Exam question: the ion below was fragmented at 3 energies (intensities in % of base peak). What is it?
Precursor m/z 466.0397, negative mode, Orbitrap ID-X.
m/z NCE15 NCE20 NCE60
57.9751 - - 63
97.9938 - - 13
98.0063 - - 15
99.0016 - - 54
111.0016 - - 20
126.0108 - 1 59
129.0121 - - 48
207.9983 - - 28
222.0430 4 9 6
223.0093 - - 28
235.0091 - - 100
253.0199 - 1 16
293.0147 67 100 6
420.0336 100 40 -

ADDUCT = [M+HCOO]-
FORMULA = C19H17Cl2N3O2S
SMILES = O=C(CSc1ncc(CO)n1Cc1ccc(Cl)cc1)Nc1cccc(Cl)c1
